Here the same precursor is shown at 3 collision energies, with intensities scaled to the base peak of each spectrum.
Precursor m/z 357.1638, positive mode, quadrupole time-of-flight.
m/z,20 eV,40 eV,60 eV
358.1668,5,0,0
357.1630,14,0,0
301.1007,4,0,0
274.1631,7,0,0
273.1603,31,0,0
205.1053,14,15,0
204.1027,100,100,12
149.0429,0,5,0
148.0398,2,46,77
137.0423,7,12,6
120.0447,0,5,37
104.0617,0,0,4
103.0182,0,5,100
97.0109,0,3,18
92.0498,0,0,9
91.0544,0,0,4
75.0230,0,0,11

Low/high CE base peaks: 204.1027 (C12H14NO2+) / 103.0182 (C7H3O+).
adduct	[M+H]+
formula	C20H24N2O2S
smiles	CC(C)(C)NC(=O)c1ccc(C(=O)N2CCCC2c2cccs2)cc1
